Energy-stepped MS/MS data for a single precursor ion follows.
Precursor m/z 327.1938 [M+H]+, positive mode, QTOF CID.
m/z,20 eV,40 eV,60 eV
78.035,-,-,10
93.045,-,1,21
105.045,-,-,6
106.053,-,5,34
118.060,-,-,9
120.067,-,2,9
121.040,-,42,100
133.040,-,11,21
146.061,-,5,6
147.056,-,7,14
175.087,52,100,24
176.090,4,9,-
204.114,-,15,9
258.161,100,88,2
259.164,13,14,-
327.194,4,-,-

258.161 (C15H20N3O+) rules the low-energy spectrum, and 121.040 (C6H5N2O+) rules the high-energy one.
1. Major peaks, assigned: 258.161 C15H20N3O+; 204.114 C11H14N3O+; 175.087 C10H11N2O+; 147.056 C8H7N2O+; 133.040 C7H5N2O+; 121.040 C6H5N2O+; 106.053 C6H6N2+; 93.045 C5H5N2+
2. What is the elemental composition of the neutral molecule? C17H22N6O
3. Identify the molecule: N-(cyclopropylmethyl)-5-[(2S)-2-[(1H-1,2,3-triazol-1-yl)methyl]pyrrolidine-1-carbonyl]pyridin-2-amine
4. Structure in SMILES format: C1CC(Cn2ccnn2)N(C(=O)c2ccc(NCC3CC3)nc2)C1
